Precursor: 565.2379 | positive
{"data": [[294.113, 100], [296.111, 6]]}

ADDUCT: [2M+Na]+
FORMULA: C13H21NO3S
PRECURSOR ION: C26H42N2NaO6S2+
FRAGMENTS: 294.113 C13H21NNaO3S+
INSTRUMENT: Bruker timsTOF Pro 2
COLLISION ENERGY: 40 eV
CCS: 255.7
